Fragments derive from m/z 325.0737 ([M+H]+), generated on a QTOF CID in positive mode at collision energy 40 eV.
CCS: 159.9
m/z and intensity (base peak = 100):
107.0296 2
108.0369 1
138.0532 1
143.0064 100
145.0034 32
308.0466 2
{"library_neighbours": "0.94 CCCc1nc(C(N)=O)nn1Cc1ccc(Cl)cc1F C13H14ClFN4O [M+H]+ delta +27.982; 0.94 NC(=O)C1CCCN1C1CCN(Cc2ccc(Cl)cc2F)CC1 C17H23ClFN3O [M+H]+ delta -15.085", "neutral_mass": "324.0653", "candidate_formulas": "C13H13ClF4N2O (+3.6 ppm), C11H15F2N2O5P (-6.9 ppm), C14H9ClN8 (+7.9 ppm); 91 CHNOPSFCl formulas within 10 ppm", "formula": "C13H13ClF4N2O", "precursor_ion": "C13H14ClF4N2O+", "name": "(3S,4S)-1-[(2-chloro-6-fluorophenyl)methyl]-4-(trifluoromethyl)pyrrolidine-3-carboxamide", "smiles": "C(c1c(F)cccc1Cl)N1CC(C(N)=O)C(C(F)(F)F)C1"}
